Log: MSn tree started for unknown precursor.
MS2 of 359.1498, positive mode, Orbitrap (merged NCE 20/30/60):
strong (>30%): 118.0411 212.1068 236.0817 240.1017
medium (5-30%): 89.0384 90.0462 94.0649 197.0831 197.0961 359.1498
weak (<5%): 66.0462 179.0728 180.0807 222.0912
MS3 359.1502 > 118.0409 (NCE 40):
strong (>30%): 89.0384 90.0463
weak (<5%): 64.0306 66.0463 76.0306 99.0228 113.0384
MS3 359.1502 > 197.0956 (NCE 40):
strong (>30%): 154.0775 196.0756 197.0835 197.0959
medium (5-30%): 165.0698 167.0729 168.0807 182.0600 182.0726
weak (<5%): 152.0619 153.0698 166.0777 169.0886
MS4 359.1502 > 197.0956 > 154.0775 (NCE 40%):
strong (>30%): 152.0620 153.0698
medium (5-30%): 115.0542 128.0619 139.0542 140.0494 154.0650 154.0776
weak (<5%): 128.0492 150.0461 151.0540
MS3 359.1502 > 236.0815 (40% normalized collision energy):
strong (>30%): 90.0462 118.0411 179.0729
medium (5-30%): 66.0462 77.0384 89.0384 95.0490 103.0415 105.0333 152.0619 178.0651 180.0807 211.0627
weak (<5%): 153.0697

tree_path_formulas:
C21H19N4O2+ -(C15H15NO2)-> C6H4N3+
C21H19N4O2+ -(C7H9NO)-> C14H10N3O+
{"adduct": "[M+H]+", "formula": "C21H18N4O2", "smiles": "COc1ccccc1NC(=O)c1ccc(Cn2nnc3ccccc32)cc1"}
